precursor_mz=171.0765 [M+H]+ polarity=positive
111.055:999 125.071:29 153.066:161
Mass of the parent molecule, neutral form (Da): 170.0691
Proposed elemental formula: C7H10N2O3
Fragment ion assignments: 153.066 C7H9N2O2+; 111.055 C5H7N2O+
What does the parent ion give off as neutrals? H2O (water) to 153.066, C2H4O2 (acetic acid) to 111.055
Groups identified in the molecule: carboxylic acid; lactam
Structure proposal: CC1=NNC(=O)C1CCC(=O)O
Which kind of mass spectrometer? Orbitrap ID-X
Which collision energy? 30% (normalized)
